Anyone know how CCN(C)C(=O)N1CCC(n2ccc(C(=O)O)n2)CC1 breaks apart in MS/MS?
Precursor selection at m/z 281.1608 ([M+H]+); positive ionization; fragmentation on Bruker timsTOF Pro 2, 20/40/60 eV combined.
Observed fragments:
86.061 ... 248 "C4H8NO+", 95.025 ... 201 "C4H3N2O+", 110.061 ... 89 "C6H8NO+", 169.134 ... 76 "C9H17N2O+", 178.098 ... 364 "C9H12N3O+", 204.078 ... 155 "C10H10N3O2+", 222.088 ... 1000 "C10H12N3O3+", 281.161 ... 175 "C13H21N4O3+"
